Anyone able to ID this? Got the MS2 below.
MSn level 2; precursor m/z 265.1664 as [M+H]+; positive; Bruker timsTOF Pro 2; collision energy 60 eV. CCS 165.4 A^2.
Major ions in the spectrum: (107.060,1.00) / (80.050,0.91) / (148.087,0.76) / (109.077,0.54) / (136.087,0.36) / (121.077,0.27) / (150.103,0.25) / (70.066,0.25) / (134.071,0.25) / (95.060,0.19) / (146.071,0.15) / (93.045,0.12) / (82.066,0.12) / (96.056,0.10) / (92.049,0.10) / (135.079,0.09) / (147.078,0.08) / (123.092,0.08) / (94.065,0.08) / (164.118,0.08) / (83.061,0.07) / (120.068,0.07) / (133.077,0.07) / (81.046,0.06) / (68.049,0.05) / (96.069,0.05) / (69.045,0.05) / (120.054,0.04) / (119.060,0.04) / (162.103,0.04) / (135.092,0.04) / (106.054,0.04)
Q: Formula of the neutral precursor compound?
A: C13H20N4O2
Q: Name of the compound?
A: 4-(3,6-dimethylpyrazin-2-yl)-1-(2-methoxyethyl)piperazin-2-one
Q: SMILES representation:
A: COCCN1CCN(c2nc(C)cnc2C)CC1=O
